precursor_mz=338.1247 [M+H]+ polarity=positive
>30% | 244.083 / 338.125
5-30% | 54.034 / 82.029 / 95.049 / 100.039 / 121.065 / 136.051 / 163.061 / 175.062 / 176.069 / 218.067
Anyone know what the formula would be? C17H15N5O3. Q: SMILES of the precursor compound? O=c1c2cnn(CCOc3ccccc3)c2ncn1Cc1ccon1. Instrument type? Orbitrap ID-X, MSn scans merged into one pseudo-MS2. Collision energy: merged NCE 20/30/40/60.
